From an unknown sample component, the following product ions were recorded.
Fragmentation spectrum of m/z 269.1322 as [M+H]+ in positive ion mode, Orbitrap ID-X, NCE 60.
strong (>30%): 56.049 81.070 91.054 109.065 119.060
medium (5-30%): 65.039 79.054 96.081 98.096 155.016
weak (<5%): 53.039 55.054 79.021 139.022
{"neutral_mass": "268.1245", "precursor_ion": "C13H21N2O2S+", "fragments": "98.096 C6H12N+, 91.054 C7H7+, 81.070 C6H9+, 79.054 C6H7+, 56.049 C3H6N+", "formula": "C13H20N2O2S", "rdbe": "5", "groups": "primary amine, sulfonamide, benzene ring", "smiles": "Cc1ccc(S(=O)(=O)NC2CCCCC2N)cc1"}
